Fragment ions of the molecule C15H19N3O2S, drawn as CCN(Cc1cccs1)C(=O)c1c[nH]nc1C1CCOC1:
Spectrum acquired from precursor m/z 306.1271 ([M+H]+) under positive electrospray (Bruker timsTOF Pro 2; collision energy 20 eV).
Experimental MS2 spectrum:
97.0111 100 (C5H5S+)
119.0609 6 (C7H7N2+)
142.0692 6 (C7H12NS+)
163.0511 10 (C8H7N2O2+)
165.0664 38 (C8H9N2O2+)
190.0984 3 (C10H12N3O+)
208.1087 30 (C10H14N3O2+)
261.0699 4 (C13H13N2O2S+)
306.1280 36 (C15H20N3O2S+)
